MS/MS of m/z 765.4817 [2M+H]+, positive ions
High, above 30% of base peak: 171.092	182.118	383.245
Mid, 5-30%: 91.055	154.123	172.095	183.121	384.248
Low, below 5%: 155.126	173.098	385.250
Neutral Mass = 382.2369
Formula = C22H30N4O2
Smiles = CN(Cc1cnn(Cc2ccccc2)c1)C(=O)C1CCCN1C(=O)C(C)(C)C
Instrument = Bruker timsTOF Pro 2
Collision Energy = stepped 20/40/60 eV
Ccs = 275.4
